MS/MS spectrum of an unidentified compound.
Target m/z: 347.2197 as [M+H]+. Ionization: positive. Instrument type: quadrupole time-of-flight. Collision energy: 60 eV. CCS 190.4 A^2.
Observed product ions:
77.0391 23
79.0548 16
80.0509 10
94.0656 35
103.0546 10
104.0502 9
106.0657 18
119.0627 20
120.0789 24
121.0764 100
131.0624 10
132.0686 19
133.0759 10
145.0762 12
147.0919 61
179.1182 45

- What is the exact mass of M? 346.2117
- Composition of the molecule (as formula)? C17H26N6O2
- Unsaturation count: 8
- Elucidated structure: COCCn1cc2c(n1)C(NC(=O)c1cn(C(C)(C)C)nn1)CCC2
